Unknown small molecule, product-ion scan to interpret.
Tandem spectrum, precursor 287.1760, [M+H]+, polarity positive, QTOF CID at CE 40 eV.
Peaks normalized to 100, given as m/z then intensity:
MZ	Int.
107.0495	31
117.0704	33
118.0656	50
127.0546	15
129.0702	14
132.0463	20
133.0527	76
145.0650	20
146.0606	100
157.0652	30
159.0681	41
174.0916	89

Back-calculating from [M+H]+, 287.1760 - 1.0073 yields a neutral mass of 286.1687 Da.
Within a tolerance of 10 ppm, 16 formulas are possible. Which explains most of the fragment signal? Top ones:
C8H24FN6O2P +1.7 ppm, 73%
C17H22N2O2 +2.1 ppm, 96%
C12H23ClN6 +5.1 ppm, 78%
Assigned: C17H22N2O2; ppm error +2.1; rings + double bonds 8.
So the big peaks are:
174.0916 C11H12NO+, loss of C6H11NO
159.0681 C10H9NO+, loss of C7H14NO
157.0652 C11H9O+, loss of C6H14N2O
146.0606 C9H8NO+, loss of C8H15NO
145.0650 C10H9O+, loss of C7H14N2O
133.0527 C8H7NO+, loss of C9H16NO
118.0656 C8H8N+, loss of C9H15NO2
117.0704 C9H9+, loss of C8H14N2O2
107.0495 C7H7O+, loss of C10H16N2O
Portions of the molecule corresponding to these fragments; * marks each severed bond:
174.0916 *Cc1cccc(OCCCC#N)c1
159.0681 *c1cccc(OCCCC#N)c1
145.0650 *CCCOc1cccc(C*)c1
Conclusion: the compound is N#CCCCOc1cccc(CN2CC(O)C3(CC3)C2)c1, formula C17H22N2O2.
